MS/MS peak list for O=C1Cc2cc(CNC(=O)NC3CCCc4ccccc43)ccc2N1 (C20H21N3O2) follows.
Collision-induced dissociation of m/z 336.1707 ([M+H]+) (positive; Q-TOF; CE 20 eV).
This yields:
Tall, 30-100% at m/z 131.086 [C10H11+]	134.061 [C8H8NO+]	146.061 [C9H8NO+].
Medium, 5-30% at m/z 203.119 [C12H15N2O+]	206.093 [C10H12N3O2+]	336.172 [C20H22N3O2+].
Short, 0-5% at m/z 73.041 [C2H5N2O+].
Ion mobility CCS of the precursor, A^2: 182.9
